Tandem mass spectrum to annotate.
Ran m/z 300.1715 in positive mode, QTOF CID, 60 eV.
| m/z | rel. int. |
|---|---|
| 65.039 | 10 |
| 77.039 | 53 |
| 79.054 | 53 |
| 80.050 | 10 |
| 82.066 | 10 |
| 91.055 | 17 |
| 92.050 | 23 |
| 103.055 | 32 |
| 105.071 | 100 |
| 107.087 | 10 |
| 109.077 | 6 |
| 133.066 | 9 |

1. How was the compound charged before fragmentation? [M+H]+
2. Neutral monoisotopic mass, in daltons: 299.1634
3. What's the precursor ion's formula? C17H22N3O2+
4. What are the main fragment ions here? 105.071 C8H9+; 103.055 C8H7+; 77.039 C6H5+
5. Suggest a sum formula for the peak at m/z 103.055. C8H7+
6. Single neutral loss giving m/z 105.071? C9H13N3O2
7. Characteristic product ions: 77.039 = phenyl
8. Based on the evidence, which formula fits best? C17H21N3O2
9. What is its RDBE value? 9
10. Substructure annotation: amide, benzene ring
11. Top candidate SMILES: o1nc(C(C)(NC(=O)c2cc(C)ccc2C)C2CC2)nc1C
